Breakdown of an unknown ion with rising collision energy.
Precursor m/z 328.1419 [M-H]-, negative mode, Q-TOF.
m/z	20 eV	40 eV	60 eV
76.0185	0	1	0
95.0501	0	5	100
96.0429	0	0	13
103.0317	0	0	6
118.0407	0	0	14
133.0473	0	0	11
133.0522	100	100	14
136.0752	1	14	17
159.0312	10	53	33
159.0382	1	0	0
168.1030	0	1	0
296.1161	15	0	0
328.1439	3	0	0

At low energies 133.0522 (C6H5N4-) dominates the spectrum; 95.0501 (C6H7O-) does so at high energies.
1. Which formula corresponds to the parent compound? C16H19N5O3
2. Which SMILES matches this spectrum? CCc1ccc(C(COC)NC(=O)Nc2nnc3ccccn23)o1
3. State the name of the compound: 3-[1-(5-ethylfuran-2-yl)-2-methoxyethyl]-1-{[1,2,4]triazolo[4,3-a]pyridin-3-yl}urea
